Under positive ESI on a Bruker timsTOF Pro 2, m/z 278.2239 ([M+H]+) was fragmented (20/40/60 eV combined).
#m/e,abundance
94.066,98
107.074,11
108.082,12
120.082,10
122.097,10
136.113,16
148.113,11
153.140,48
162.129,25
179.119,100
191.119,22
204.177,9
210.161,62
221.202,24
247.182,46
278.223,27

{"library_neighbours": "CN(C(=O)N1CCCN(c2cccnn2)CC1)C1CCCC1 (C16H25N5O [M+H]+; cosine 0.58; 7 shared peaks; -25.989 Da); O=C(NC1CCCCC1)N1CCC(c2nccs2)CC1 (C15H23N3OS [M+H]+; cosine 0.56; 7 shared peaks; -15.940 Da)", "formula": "C16H27N3O", "fragments": "247.182 C15H23N2O+; 210.161 C11H20N3O+; 179.119 C10H15N2O+; 153.140 C9H17N2+; 94.066 C6H8N+", "smiles": "CC(CCc1cccn1C)NC(=O)N(C)C(C)C1CC1"}
